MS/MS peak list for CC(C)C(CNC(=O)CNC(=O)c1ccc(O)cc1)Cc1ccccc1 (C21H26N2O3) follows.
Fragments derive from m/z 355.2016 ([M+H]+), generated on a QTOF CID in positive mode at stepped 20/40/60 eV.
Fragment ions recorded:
91.054 <32>(C7H7+) 93.034 <17>(C6H5O+) 105.070 <19>(C8H9+) 121.029 <100>(C7H5O2+) 178.051 <13>(C9H8NO3+) 178.160 <77>(C12H20N+) 235.181 <15>(C14H23N2O+)
